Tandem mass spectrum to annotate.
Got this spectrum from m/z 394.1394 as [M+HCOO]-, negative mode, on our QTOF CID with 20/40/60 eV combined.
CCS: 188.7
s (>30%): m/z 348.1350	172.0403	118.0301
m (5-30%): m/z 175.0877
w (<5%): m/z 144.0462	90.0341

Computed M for [M+HCOO]-: 394.1394 - 44.9982 = 349.1412
62 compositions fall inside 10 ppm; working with C20H19N3O3 (-4.1 ppm; RDBE 13).
Interpreting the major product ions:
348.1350 C20H18N3O3-, loss of formic acid from the adduct (CH2O2)
175.0877 C10H11N2O-, loss of C11H9NO4
172.0403 C10H6NO2-, loss of C11H14N2O3
144.0462 C9H6NO-, loss of C12H14N2O4
118.0301 C7H4NO-, loss of C14H16N2O4
Identified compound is 1-[2-(2-cyanophenoxy)propanoyl]-1,2,3,4-tetrahydroquinoline-5-carboxamide; C20H19N3O3; C(#N)c1ccccc1OC(C)C(=O)N1CCCc2c(C(N)=O)cccc21
